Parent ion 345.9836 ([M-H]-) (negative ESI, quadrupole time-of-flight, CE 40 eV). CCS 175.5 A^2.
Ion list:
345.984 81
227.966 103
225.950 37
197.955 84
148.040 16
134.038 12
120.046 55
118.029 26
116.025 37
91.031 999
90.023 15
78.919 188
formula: C14H10BrN3O3
name: N-[(7-bromo-1,3-dioxaindan-5-yl)methyl]-4-cyano-1H-pyrrole-2-carboxamide
smiles: N#Cc1c[nH]c(C(=O)NCc2cc(Br)c3c(c2)OCO3)c1
